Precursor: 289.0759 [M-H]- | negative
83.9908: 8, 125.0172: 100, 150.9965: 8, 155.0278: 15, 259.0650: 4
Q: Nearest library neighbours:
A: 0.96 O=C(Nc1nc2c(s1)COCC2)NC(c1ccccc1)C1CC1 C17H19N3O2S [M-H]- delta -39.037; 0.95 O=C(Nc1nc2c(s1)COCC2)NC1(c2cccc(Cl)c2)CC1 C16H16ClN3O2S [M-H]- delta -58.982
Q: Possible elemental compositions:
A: C10H18ClF3N2S (+0.2 ppm), C13H14N4O2S (-2.0 ppm), C11H8F2N8 (-2.8 ppm); 22 CHNOPSFCl formulas within 5 ppm
Q: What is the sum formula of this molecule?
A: C13H14N4O2S
Q: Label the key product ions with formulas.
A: 259.0650 C12H11N4OS-; 155.0278 C6H7N2OS-; 150.9965 C6H3N2OS-; 125.0172 C5H5N2S-; 83.9908 C3H2NS-
Q: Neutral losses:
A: CH2O (formaldehyde) to 259.0650
Q: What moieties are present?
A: urea, pyridine, thiazole
Q: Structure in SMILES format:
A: c1(NC(=O)NCc2cccnc2)nc2c(s1)COCC2
Q: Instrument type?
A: Orbitrap ID-X
Q: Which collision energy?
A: NCE 30%
